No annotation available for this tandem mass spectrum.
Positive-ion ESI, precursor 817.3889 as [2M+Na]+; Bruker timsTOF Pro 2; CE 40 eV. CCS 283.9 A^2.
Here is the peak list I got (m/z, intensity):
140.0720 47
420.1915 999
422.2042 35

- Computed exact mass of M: 397.2002
- Formula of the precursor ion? C44H54N6NaO8+
- Neutral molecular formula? C22H27N3O4
- How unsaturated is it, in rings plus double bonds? 11
- Which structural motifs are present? amide; lactam; methoxy; benzene ring; pyridine
- Elucidated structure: COc1cc(OC)cc(-c2cccc(NC(=O)C3CC(=O)N(C(C)(C)C)C3)n2)c1
